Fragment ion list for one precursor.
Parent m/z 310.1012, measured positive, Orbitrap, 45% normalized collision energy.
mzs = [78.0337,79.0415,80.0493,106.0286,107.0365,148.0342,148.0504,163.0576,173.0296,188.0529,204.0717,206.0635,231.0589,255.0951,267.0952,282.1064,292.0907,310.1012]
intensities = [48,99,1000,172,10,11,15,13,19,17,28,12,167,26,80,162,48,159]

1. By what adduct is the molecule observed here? [M+H]+
2. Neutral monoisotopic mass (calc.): 309.0936
3. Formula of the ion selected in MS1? C17H16N3OS+
4. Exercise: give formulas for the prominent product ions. 292.0907 C17H14N3S+, 282.1064 C16H16N3S+, 231.0589 C12H11N2OS+, 106.0286 C6H4NO+, 80.0493 C5H6N+, 79.0415 C5H5N+, 78.0337 C5H4N+
5. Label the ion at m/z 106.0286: C6H4NO+
6. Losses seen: H2O (water) to 292.0907; CO (carbon monoxide) to 282.1064
7. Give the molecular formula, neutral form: C17H15N3OS
8. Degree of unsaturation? 12
9. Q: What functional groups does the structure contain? amide, benzene ring, pyridine, thiazole
10. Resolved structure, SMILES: c1(C)ccc(-c2csc(NC(=O)c3ccncc3)n2)cc1C
